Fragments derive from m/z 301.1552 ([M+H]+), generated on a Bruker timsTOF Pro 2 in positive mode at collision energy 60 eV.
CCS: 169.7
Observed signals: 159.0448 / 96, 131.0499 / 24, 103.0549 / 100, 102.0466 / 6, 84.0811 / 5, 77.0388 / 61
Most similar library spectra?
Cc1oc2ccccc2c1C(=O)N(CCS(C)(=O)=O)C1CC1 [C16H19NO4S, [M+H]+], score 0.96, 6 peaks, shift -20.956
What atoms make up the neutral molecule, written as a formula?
C17H20N2O3
Loss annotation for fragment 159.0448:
C7H14N2O
Key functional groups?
amide; lactam; benzene ring; furan
Resolved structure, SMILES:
Cc1oc2ccccc2c1C(=O)N(C)C1CCCCNC1=O
Proper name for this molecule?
N,2-dimethyl-N-(2-oxoazepan-3-yl)-1-benzofuran-3-carboxamide
